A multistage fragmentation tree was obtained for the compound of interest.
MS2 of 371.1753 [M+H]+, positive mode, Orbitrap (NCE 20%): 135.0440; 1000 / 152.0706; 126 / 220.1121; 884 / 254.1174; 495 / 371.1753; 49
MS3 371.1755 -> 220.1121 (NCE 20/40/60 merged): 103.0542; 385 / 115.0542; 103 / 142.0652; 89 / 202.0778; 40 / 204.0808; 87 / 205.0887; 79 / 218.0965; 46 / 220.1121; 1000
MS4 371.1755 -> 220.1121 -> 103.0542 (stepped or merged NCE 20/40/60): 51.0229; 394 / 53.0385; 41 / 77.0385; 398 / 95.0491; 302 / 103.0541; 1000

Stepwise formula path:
C24H23N2O2+ -(C8H9NO2)-> C16H14N+ -(C8H7N)-> C8H7+
Formula: C24H22N2O2
Name: N-[2-(1H-indol-3-yl)-2-phenylethyl]-2-methoxybenzamide
Smiles: COc1ccccc1C(=O)NCC(c1ccccc1)c1c[nH]c2ccccc12
